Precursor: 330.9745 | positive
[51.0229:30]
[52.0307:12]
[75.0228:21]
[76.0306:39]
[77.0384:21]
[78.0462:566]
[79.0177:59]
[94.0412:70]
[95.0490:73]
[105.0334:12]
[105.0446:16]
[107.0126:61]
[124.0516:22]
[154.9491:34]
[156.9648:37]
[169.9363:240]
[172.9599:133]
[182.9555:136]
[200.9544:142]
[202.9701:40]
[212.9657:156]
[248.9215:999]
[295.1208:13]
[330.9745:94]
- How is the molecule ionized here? [M+H]+
- Molecular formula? C11H11BrN2O3S
- Write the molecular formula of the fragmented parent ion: C11H12BrN2O3S+
- Structural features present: methoxy, benzene ring, pyrazole, aryl bromide
- Structure, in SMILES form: Cc1ccn(S(=O)(=O)c2ccc(Br)c(OC)c2)n1
- MS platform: Orbitrap ID-X
- Energy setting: NCE 15/20/60 merged
